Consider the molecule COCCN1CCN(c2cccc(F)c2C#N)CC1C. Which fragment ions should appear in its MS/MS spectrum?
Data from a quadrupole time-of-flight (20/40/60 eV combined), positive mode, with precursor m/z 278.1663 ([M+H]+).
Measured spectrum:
70.0655:6[C4H8N+] 102.0917:6[C5H12NO+] 147.0359:12[C8H4FN2+] 149.0533:4[C8H6FN2+] 163.0673:7[C9H8FN2+] 175.0673:13[C10H8FN2+] 203.0898:5 216.0933:6[C12H11FN3+] 217.1020:4 231.1167:6 246.1407:25[C14H17FN3+] 278.1674:100[C15H21FN3O+]
